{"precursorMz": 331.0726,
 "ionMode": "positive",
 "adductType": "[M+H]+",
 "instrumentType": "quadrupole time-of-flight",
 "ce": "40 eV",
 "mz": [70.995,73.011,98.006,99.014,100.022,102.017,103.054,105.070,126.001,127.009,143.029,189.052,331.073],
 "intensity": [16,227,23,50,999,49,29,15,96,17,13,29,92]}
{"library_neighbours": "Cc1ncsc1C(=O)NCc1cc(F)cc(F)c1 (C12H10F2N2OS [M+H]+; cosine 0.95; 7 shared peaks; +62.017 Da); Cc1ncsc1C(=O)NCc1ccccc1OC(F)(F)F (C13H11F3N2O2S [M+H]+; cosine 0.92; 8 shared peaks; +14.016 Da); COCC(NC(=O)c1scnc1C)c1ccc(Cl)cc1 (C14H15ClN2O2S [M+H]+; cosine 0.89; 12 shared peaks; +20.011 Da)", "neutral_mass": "330.0650", "formula": "C14H13F3N2O2S", "rdbe": "8", "smiles": "Cc1ncsc1C(=O)NCCc1ccc(OC(F)(F)F)cc1"}
